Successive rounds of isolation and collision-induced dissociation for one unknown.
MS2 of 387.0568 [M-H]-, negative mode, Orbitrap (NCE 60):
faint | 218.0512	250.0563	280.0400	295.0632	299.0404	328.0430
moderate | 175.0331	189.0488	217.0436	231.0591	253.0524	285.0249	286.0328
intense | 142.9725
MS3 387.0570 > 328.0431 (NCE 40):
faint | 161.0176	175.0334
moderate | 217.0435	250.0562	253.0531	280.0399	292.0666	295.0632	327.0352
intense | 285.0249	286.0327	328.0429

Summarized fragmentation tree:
C19H16ClN2O3S- -(C2H3O2)-> C17H13ClN2OS-
Formula	C19H17ClN2O3S
Smiles	CC(=O)Nc1cccc2c1c(Sc1ccc(Cl)cc1)c(C)n2CC(=O)O
